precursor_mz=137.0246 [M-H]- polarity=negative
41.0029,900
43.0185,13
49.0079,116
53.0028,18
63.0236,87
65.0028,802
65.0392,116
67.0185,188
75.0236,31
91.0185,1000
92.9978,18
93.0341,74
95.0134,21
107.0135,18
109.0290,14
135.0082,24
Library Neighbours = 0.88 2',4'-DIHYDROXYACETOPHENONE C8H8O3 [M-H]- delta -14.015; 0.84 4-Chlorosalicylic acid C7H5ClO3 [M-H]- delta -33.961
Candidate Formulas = C7H6O3 (+1.3 ppm), C5H8F2S (+2.9 ppm)
Formula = C7H6O3
Fragments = 91.0185 C6H3O-, 65.0392 C5H5-, 63.0236 C5H3-
Class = Organooxygen compounds / Carbonyl compounds
Np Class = Shikimates and Phenylpropanoids > Phenolic acids (C6-C1) > Simple phenolic acids
Name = 2,4-DIHYDROXYBENZALDEHYDE
Smiles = Oc1ccc(C=O)c(O)c1
Reported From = Morus macroura, Morus alba, among others
Instrument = Orbitrap ID-X
Collision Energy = NCE 60%
